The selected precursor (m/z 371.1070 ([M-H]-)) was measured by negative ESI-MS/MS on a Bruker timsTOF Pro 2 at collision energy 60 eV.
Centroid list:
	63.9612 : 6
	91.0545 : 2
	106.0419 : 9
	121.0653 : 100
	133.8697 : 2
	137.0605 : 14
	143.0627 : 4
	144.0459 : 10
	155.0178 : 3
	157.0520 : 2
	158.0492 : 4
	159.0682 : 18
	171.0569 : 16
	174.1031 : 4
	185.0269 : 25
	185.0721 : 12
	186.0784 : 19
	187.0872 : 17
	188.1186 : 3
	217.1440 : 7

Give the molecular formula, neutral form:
C19H20N2O4S
Resolved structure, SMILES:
CCc1cc(=O)c2cc(NS(=O)(=O)c3cccc(COC)c3)ccc2[nH]1
